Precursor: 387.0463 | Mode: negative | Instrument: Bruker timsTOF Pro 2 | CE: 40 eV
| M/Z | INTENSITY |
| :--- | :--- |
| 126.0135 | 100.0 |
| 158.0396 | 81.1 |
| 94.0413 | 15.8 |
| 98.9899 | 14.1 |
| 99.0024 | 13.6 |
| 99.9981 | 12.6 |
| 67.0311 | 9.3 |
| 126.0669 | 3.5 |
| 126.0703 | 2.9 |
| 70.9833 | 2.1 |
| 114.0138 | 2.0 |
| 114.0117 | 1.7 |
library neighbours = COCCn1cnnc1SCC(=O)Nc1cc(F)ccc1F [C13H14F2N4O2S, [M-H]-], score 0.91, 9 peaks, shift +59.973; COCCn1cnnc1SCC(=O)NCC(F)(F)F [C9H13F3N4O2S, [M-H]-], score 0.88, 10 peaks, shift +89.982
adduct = [M-H]-
candidate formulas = C11H16ClF6N2O2P (-1.6 ppm), C15H18Cl2N4O2S (+2.1 ppm), C12H18FO11P (-9.0 ppm); 221 CHNOPSFCl formulas within 10 ppm
formula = C15H18Cl2N4O2S
fragments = 158.0396 C5H8N3OS-, 126.0669 C5H8N3O-, 126.0135 C4H4N3S-, 99.9981 C2H2N3S-, 99.0024 C3H3N2S-, 98.9899 C4H3OS-, 94.0413 C4H4N3-, 67.0311 C3H3N2-
name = N-[1-(2,4-dichlorophenyl)ethyl]-2-{[4-(2-methoxyethyl)-4H-1,2,4-triazol-3-yl]sulfanyl}acetamide
smiles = COCCn1cnnc1SCC(=O)NC(C)c1ccc(Cl)cc1Cl
